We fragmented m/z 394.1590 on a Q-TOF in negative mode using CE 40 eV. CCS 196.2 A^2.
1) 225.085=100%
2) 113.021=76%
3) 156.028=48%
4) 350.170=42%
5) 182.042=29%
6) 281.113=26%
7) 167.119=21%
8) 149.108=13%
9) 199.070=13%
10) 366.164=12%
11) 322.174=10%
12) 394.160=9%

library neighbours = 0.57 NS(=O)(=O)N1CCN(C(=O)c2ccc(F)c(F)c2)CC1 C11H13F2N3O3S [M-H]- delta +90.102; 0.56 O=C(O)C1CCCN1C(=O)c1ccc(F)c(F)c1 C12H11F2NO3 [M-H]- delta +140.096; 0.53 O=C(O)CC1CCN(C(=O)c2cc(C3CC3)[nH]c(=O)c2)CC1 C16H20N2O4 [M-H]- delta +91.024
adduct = [M-H]-
candidate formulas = C19H23F2N3O4 (+1.6 ppm), C16H31Cl2N5S (-3.7 ppm), C14H24ClF2N7O2 (+3.7 ppm), C20H30NO3PS (-5.4 ppm), C14H26FN5O5S (+6.1 ppm); 99 CHNOPSFCl formulas within 10 ppm
formula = C19H23F2N3O4
fragments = 350.170 C18H22F2N3O2-; 225.085 C11H11F2N2O-; 182.042 C9H6F2NO-; 156.028 C7H4F2NO-; 113.021 C6H3F2-
smiles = O=C(O)CN1CCCCC(N2CCN(C(=O)c3ccc(F)c(F)c3)CC2)C1=O
